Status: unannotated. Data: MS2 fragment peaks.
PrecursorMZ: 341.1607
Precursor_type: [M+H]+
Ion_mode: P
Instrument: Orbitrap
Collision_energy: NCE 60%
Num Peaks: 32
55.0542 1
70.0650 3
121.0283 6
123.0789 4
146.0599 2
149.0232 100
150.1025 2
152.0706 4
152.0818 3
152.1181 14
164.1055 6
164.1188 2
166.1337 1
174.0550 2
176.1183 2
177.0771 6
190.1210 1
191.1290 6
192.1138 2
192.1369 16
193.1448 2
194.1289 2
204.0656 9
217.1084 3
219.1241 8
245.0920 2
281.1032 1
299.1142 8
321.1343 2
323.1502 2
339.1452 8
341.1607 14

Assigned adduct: [M+H]+. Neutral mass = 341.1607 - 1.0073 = 340.1534 Da.
Mass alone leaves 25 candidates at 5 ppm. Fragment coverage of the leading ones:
C16H22F2N4S +0.3 ppm, 81%
C18H20N4O3 -0.3 ppm, 98%
C15H21FN4O4 -3.7 ppm, 88%
Given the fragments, C18H20N4O3 is the most plausible formula (-0.3 ppm; RDBE 11).
Fragments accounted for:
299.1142 C15H15N4O3+, loss of C3H6
219.1241 C11H15N4O+, loss of C7H6O2
192.1369 C10H16N4+, loss of C8H5O3
164.1055 C8H12N4+, loss of C10H9O3
149.0232 C8H5O3+, loss of C10H16N4
Cleavage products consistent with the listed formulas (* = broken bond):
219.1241 *C(=O)Nc1c(C)nc(N2CCCC2)nc1C
192.1369 *Nc1c(C)nc(N2CCCC2)nc1C
149.0232 *C(=O)c1ccc2c(c1)OCO2
This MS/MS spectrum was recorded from Cc1nc(N2CCCC2)nc(C)c1NC(=O)c1ccc2c(c1)OCO2, which has the formula C18H20N4O3.
